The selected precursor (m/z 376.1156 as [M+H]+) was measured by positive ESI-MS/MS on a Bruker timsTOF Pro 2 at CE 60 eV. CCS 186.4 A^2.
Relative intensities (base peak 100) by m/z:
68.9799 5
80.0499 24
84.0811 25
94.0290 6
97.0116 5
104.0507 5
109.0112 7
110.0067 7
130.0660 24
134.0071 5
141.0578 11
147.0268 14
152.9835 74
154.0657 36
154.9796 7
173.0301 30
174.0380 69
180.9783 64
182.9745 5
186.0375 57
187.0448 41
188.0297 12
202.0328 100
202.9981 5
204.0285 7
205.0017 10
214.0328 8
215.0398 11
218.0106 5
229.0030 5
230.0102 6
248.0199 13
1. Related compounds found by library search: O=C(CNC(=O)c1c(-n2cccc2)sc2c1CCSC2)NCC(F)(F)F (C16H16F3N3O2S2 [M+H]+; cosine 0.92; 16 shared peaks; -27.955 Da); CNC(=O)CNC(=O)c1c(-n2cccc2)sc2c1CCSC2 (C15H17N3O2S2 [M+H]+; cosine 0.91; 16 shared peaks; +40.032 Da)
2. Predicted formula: C18H21N3O2S2
3. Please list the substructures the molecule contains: amide; lactam; thioether; thiophene
4. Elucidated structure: O=C(NC1CCCCNC1=O)c1c(-n2cccc2)sc2c1CCSC2
